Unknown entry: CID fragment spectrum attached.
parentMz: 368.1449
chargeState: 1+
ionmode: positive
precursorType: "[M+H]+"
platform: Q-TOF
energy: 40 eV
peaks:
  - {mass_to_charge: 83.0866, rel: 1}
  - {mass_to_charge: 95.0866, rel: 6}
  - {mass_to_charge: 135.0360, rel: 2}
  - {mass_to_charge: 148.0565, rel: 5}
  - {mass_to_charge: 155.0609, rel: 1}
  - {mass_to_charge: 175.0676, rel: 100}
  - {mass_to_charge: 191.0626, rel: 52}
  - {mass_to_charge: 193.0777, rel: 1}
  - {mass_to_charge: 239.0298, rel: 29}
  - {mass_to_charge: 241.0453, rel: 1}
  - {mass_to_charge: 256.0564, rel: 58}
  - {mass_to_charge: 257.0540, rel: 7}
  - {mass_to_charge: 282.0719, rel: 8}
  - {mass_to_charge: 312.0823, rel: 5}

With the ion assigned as [M+H]+, the free molecule has mass 368.1449 - 1.0073 = 367.1376.
83 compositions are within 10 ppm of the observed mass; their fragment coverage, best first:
C18H26NO3PS +1.4 ppm, 100%
C17H25N3O2S2 -3.3 ppm, 100%
C19H26ClNO2S +0.9 ppm, 98%
C17H22FN3O3S +2.8 ppm, 98%
Although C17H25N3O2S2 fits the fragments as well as C17H22FN3O3S does, the formula is C17H22FN3O3S (+2.8 ppm, RDBE 8).
Product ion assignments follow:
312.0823 C13H15FN3O3S+, loss of C4H8
282.0719 C12H13FN3O2S+, loss of C5H10O
256.0564 C10H11FN3O2S+, loss of C7H12O
239.0298 C10H8FN2O2S+, loss of C7H15NO
175.0676 C10H8FN2+, loss of C7H15NO3S
95.0866 C7H11+, loss of C10H12FN3O3S
Top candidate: N-(2,2-dimethyloxan-4-yl)-3-fluoro-4-(4-methyl-1H-pyrazol-1-yl)benzene-1-sulfonamide, C17H22FN3O3S, SMILES Cc1cnn(-c2ccc(S(=O)(=O)NC3CCOC(C)(C)C3)cc2F)c1
